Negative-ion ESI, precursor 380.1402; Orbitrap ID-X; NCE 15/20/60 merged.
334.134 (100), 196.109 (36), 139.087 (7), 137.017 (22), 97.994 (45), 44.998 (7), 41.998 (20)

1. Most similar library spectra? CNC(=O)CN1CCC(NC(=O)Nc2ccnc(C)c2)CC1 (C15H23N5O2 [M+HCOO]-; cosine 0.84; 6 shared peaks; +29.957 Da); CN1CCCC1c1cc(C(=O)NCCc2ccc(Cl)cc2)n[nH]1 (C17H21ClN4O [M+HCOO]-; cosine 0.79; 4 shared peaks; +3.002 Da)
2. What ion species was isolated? [M+HCOO]-
3. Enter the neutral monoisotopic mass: 335.1416
4. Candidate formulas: C10H24F2N3O5P (-0.5 ppm), C15H27ClNO3P (+0.9 ppm), C15H21N5O2S (+1.2 ppm), C13H26N3O3PS (-3.7 ppm), C9H24Cl2FN7O (+4.9 ppm); 22 CHNOPSFCl formulas within 5 ppm
5. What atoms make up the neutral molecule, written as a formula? C15H21N5O2S
6. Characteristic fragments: 41.998 = cyanate
7. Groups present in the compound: amide; tertiary amine; piperidine; imidazole; thiazole
8. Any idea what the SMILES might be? C1CC(NC(=O)c2sc3nccn3c2C)CCN1CC(=O)NC
